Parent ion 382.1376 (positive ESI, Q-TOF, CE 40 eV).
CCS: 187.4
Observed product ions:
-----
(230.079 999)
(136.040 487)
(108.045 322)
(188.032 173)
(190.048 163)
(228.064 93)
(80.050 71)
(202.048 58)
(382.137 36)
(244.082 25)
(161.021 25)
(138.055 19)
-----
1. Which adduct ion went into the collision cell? [M+H]+
2. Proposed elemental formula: C18H18F3N3O3
3. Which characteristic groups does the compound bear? amide, aniline nitrogen, benzene ring, pyrrolidine, trifluoromethyl
4. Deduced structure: O=C(NC1CCN(c2cccc(OC(F)(F)F)c2)C1)c1ncoc1C1CC1
